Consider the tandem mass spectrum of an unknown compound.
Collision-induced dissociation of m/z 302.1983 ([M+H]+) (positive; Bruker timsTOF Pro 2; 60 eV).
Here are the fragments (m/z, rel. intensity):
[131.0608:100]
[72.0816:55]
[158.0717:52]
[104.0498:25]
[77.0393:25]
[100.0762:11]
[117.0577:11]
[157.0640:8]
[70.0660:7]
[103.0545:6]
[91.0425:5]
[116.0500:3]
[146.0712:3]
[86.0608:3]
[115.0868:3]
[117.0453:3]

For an [M+H]+ ion, the uncharged species has mass 302.1983 - 1.0073 = 301.1910 Da.
For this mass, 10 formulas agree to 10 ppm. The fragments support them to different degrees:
C13H24FN5O2 -1.3 ppm, 8%
C16H23N5O +2.5 ppm, 69%
C14H28N3O2P -3.0 ppm, 14%
best_formula=C16H23N5O ppm_error=+2.5 rdbe=8
Which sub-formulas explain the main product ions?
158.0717 C9H8N3+, loss of C7H16N2O
100.0762 C5H10NO+, loss of C11H14N4
77.0393 C6H5+, loss of C10H19N5O; phenyl
72.0816 C4H10N+, loss of C12H14N4O
70.0660 C4H8N+, loss of C12H16N4O
Each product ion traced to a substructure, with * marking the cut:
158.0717 *Cc1ncnn1-c1ccccc1
100.0762 *CC(=O)NC(C)C
77.0393 *c1ccccc1
72.0816 *CN(C*)CC
Conclusion: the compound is CCN(CC(=O)NC(C)C)Cc1ncnn1-c1ccccc1, formula C16H23N5O.
